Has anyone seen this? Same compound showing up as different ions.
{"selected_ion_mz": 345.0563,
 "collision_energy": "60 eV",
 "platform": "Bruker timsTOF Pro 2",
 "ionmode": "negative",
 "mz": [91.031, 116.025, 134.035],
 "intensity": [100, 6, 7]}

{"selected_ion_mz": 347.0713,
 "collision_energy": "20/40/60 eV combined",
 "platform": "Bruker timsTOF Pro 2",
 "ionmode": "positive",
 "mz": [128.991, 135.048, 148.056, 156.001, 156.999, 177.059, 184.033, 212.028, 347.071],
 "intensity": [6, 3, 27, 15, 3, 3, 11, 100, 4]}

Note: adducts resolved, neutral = 346.0636 from 345.0563 as [M-H]-, 346.0640 from 347.0713 as [M+H]+.
Q: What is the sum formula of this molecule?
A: C16H12ClFN4O2
Q: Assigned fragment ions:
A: from the [M+H]+ precursor, 212.028 C10H8ClFNO+, 184.033 C9H8ClFN+, 156.001 C7H4ClFN+, 148.056 C9H7FN+, 128.991 C6H3ClF+
Q: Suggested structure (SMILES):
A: N#Cc1c[nH]c(C(=O)NC2CC(=O)N(c3ccc(Cl)c(F)c3)C2)c1
